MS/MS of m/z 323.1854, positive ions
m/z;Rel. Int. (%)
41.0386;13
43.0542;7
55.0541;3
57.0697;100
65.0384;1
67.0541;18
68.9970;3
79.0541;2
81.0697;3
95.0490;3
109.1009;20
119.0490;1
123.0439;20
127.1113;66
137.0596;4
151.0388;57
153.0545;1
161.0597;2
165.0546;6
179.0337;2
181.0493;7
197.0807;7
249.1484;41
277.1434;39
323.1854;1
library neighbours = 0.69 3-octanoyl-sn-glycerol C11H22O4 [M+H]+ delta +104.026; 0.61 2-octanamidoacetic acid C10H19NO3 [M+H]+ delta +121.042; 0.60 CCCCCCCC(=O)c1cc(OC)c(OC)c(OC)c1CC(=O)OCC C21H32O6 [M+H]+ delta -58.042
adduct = [M+H]+
formula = C18H26O5
class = Carbonyl compounds
smiles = CCCCCCCC(=O)c1c(O)cc(O)cc1CC(=O)OCC
name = Cytosporone b
instrument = Orbitrap ID-X, MSn scans merged into one pseudo-MS2
collision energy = NCE 15/20/40/60 merged
